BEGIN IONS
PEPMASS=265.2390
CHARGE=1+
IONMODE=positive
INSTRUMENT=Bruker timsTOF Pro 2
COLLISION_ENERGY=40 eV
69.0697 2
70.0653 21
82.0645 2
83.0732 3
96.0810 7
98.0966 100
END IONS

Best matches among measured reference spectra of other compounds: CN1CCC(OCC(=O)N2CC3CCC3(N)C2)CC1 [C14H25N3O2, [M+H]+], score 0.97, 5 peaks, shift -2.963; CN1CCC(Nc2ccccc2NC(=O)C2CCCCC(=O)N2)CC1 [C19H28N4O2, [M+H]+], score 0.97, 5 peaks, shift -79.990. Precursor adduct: [M+H]+. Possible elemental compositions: C15H28N4 (+1.2 ppm), C12H29FN4O (-3.1 ppm). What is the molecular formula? C15H28N4. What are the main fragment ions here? 98.0966 C6H12N+, 96.0810 C6H10N+, 70.0653 C4H8N+. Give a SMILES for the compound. CCc1c(NC2CCN(C)CC2)cnn1CC(C)C.
